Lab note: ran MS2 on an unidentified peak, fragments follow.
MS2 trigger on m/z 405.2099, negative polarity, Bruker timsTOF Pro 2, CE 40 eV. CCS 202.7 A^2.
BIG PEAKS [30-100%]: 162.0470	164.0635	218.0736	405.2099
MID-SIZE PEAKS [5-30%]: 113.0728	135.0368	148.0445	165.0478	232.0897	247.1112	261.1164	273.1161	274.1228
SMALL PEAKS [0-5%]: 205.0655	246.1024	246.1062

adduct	[M-H]-
formula	C24H27FN4O
smiles	O=C(NCc1nc2cc(F)ccc2[nH]1)C1CCN(CC2CCCc3ccccc32)C1
